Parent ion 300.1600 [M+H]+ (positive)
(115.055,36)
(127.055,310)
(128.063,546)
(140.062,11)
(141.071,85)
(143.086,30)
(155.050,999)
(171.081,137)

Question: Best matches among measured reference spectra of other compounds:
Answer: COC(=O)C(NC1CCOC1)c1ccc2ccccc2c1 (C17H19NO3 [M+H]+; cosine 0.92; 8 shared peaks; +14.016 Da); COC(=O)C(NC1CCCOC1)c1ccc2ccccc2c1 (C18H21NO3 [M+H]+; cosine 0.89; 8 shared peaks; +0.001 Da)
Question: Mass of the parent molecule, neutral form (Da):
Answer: 299.1521
Question: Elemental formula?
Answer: C18H21NO3
Question: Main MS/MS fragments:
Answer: 155.050 C11H7O+, 128.063 C10H8+, 127.055 C10H7+
Question: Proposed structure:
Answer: O=C(OC)C(NC1CCOCC1)c1ccc2ccccc2c1
Question: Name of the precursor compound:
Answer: methyl 2-(naphthalen-2-yl)-2-[(oxan-4-yl)amino]acetate
Question: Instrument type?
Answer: Bruker timsTOF Pro 2
Question: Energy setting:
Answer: 60 eV
Question: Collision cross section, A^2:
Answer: 174.5
